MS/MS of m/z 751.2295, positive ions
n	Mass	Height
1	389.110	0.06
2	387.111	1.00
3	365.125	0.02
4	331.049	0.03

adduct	[2M+Na]+
neutral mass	364.1205
formula	C16H20N4O4S
instrument	Bruker timsTOF Pro 2
collision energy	40 eV
ccs	269.9
